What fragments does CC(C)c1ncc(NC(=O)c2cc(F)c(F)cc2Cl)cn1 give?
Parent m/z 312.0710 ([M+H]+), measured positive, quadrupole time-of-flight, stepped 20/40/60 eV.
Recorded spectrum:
- over 30%: 174.9776 [C7H2ClF2O+], 312.0721 [C14H13ClF2N3O+]
- 5 to 30%: 122.0721, 138.1032, 139.0873, 146.9815 [C6H2ClF2+], 153.0392
- up to 5%: 95.0610, 96.9847, 124.0637, 188.0078, 215.0186, 296.0406 [C13H9ClF2N3O+], 297.0477 [C13H10ClF2N3O+]
CCS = 170.2
